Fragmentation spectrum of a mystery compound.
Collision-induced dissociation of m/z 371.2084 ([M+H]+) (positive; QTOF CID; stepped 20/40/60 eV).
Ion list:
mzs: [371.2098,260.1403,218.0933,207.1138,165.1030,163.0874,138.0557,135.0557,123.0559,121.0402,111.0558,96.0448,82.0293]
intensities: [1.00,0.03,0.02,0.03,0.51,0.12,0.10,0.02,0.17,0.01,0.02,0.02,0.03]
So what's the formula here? C20H26N4O3. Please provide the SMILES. CC(C)c1cc(C(=O)N2CCC(Oc3cccnc3N3CCCC3)C2)no1.
